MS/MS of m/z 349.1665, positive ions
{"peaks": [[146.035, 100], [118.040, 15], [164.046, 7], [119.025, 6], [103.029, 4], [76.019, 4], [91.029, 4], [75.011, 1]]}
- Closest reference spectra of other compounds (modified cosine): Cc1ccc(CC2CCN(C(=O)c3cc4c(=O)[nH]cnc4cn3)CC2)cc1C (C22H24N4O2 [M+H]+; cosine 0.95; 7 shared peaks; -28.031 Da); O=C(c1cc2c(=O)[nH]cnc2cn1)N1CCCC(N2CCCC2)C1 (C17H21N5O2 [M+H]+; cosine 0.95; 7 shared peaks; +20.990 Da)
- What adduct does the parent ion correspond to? [M+H]+
- Possible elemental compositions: C20H20N4O2 (+1.7 ppm), C9H23ClF2N8O2 (-2.4 ppm), C13H17FN10O (+6.1 ppm), C17H24N4O2S (-8.0 ppm); 64 CHNOPSFCl formulas within 10 ppm
- Molecular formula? C20H20N4O2
- Key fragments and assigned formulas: 146.035 C7H4N3O+, 118.040 C6H4N3+
- SMILES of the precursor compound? O=C(c1cc2c(=O)[nH]cnc2cn1)N1CCC(Cc2ccccc2)CC1
- MS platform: Bruker timsTOF Pro 2
- CE: 60 eV
- CCS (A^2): 188.0
